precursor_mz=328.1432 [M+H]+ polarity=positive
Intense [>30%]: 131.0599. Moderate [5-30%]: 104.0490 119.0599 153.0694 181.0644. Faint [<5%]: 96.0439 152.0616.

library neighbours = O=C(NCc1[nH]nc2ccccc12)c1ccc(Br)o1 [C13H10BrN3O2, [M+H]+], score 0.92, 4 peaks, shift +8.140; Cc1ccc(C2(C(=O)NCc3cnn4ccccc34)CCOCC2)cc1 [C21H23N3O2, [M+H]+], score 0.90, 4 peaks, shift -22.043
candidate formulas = C11H23FN3O5P (0.0 ppm), C10H19F2N5O5 (+1.5 ppm), C13H27ClNO4P (-2.1 ppm), C21H17N3O (-3.8 ppm), C13H19ClFN7 (-4.7 ppm); 18 CHNOPSFCl formulas within 5 ppm
formula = C21H17N3O
fragments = 181.0644 C13H9O+, 131.0599 C8H7N2+, 104.0490 C7H6N+
smiles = O=C(NCc1cnn2ccccc12)c1ccc(-c2ccccc2)cc1
instrument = Orbitrap ID-X
collision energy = 60% (normalized)
